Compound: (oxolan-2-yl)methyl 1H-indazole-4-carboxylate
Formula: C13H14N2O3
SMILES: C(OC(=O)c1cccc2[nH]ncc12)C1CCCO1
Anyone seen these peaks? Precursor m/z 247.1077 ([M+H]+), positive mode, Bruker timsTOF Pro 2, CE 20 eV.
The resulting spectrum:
85.065[24];
119.061[61];
145.040[491];
163.051[1000];
247.108[754]
Collision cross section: 159.9
